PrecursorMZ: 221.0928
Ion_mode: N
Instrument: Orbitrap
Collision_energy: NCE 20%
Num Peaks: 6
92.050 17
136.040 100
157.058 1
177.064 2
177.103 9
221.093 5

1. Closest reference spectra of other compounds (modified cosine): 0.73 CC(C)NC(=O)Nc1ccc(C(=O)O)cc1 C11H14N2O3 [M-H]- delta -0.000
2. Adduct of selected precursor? [M-H]-
3. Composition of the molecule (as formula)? C11H14N2O3
4. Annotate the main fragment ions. 177.103 C10H13N2O-; 136.040 C7H6NO2-; 92.050 C6H6N-
5. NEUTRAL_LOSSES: CO2 (carbon dioxide) to 177.103
6. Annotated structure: CC(C)NC(=O)Nc1cccc(C(=O)O)c1
